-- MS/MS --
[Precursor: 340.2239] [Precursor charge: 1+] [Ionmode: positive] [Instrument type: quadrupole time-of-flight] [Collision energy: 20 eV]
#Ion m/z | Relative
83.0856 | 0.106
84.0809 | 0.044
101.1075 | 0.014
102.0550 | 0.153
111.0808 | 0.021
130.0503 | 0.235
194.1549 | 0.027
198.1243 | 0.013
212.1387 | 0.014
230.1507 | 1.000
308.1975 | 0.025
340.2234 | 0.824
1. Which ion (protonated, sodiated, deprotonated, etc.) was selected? [M+H]+
2. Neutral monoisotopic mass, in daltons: 339.2158
3. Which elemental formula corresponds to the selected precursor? C17H30N3O4+
4. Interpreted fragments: 230.1507 C10H20N3O3+; 130.0503 C5H8NO3+; 102.0550 C4H8NO2+
5. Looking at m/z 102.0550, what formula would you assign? C4H8NO2+
6. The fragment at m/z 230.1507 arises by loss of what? C7H10O
7. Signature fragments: 84.0809 = tetrahydropyridinium (piperidine type)
8. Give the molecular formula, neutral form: C17H29N3O4
9. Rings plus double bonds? 5
10. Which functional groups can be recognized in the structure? amide, methoxy, carbamate, piperidine
11. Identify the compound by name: methyl N-{[(1-cyclohexanecarbonylpiperidin-4-yl)carbamoyl]methyl}-N-methylcarbamate
12. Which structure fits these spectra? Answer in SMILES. COC(=O)N(C)CC(=O)NC1CCN(C(=O)C2CCCCC2)CC1
